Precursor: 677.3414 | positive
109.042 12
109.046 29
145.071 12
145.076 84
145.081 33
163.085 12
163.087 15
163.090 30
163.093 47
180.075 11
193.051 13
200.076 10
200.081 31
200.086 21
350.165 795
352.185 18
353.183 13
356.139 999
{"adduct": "[2M+Na]+", "formula": "C16H23F2N3O2", "fragments": "350.165 C16H23F2N3NaO2+, 163.093 C8H13F2O+", "name": "1-cyclopropyl-N-{[4-(difluoromethyl)-1-methoxycyclohexyl]methyl}-1H-pyrazole-4-carboxamide", "smiles": "COC1(CNC(=O)c2cnn(C3CC3)c2)CCC(C(F)F)CC1", "instrument": "Bruker timsTOF Pro 2", "collision_energy": "60 eV", "ccs": "262.5"}
